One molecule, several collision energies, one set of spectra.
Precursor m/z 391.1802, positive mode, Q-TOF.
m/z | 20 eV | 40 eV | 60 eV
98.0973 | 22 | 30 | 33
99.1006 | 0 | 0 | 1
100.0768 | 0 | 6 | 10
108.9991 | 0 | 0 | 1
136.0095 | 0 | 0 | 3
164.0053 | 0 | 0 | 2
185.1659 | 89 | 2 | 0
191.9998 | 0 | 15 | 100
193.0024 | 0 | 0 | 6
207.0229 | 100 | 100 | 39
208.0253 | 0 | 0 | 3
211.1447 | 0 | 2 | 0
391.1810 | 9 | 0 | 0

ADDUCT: [M+H]+
FRAGMENTS: 191.9998 C8H4N2O2S+; 185.1659 C10H21N2O+; 100.0768 C5H10NO+; 98.0973 C6H12N+
FORMULA: C19H26N4O3S
SMILES: COc1cccc2sc(NC(=O)N3CCC(CN4CCOCC4)CC3)nc12
NAME: N-(4-methoxy-1,3-benzothiazol-2-yl)-4-[(morpholin-4-yl)methyl]piperidine-1-carboxamide
